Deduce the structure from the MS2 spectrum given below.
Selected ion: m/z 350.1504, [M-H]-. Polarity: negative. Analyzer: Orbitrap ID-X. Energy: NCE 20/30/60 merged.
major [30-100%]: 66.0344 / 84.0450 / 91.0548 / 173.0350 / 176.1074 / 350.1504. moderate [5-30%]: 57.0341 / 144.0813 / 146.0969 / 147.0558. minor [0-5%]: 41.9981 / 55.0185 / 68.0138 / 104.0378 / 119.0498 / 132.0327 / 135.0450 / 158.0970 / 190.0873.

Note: [M-H]- assumed; M = 350.1504 + 1.0073 = 351.1577 Da.
How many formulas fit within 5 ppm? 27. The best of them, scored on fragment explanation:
C14H22N7O2P +1.2 ppm, 100%
C20H21N3O3 -1.8 ppm, 100%
C13H18FN9O2 +2.6 ppm, 100%
Parsimony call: C20H21N3O3 (-1.8 ppm, RDBE 12) beats C14H22N7O2P, which covers the fragments equally but needs more heteroatom kinds.
Interpreting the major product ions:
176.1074 C11H14NO-, loss of C9H6N2O2
173.0350 C9H5N2O2-, loss of C11H15NO
147.0558 C8H7N2O-, loss of C12H13NO2
146.0969 C10H12N-, loss of C10H8N2O3
91.0548 C7H7-, loss of C13H13N3O3
84.0450 C4H6NO-, loss of C16H14N2O2
66.0344 C4H4N-, loss of C16H16N2O3
ID: Cc1nc2cc(NC(=O)N3CCOC(Cc4ccccc4)C3)ccc2o1  FORMULA: C20H21N3O3
